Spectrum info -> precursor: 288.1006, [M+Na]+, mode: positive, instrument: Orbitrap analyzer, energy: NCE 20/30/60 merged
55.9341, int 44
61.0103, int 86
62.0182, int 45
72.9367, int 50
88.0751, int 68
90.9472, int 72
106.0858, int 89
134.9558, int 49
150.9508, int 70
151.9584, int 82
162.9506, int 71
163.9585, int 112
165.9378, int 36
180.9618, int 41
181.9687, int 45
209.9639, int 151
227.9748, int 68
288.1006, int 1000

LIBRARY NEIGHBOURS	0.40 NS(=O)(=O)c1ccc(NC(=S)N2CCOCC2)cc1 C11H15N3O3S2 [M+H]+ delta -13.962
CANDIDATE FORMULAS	C14H16FNO3 (-0.2 ppm), C12H18F3NS (+0.7 ppm), C17H15NO2 (+4.2 ppm), C11H17F2NO4 (-4.5 ppm); 10 CHNOPSFCl formulas within 5 ppm
FORMULA	C14H16FNO3
FRAGMENTS	88.0751 C4H10NO+
RDBE	7
GROUPS	carboxylic acid, amide, benzene ring, piperidine, aryl fluoride
SMILES	Cc1cc(C(=O)N2CCCC(C(=O)O)C2)ccc1F
